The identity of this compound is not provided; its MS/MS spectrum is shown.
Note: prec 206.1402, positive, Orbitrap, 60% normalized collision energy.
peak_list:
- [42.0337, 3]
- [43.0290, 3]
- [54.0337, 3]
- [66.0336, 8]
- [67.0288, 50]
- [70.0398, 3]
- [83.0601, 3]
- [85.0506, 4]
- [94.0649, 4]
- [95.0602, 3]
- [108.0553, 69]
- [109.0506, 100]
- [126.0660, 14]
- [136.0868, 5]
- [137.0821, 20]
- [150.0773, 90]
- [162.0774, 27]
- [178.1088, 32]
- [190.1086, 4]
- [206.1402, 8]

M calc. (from [M+H]+): 206.1402 - 1.0073 = 205.1329 Da
Q: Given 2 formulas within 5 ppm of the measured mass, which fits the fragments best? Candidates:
C10H15N5 +0.9 ppm, 97%
C7H16FN5O -4.7 ppm, 4%
Alternative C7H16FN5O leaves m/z 190.1086 unexplained; C10H15N5 annotates it as C9H12N5+.
The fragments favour C10H15N5 (+0.9 ppm; RDBE 6).
With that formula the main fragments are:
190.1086 C9H12N5+, loss of CH4
178.1088 C8H12N5+, loss of ethylene (C2H4)
162.0774 C7H8N5+, loss of C3H8
150.0773 C6H8N5+, loss of C4H8
Annotated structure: trapidil (C10H15N5), CCN(CC)c1cc(C)nc2ncnn12
Name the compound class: Organoheterocyclic compounds / Triazolopyrimidines
